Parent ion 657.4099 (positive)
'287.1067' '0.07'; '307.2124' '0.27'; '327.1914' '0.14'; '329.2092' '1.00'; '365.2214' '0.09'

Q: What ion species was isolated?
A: [2M+H]+
Q: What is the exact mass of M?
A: 328.2012
Q: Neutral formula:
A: C17H24N6O
Q: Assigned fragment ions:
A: 329.2092 C17H25N6O+; 327.1914 C17H23N6O+
Q: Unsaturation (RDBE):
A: 9
Q: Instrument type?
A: Bruker timsTOF Pro 2
Q: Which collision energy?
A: stepped 20/40/60 eV
Q: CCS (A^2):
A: 250.6
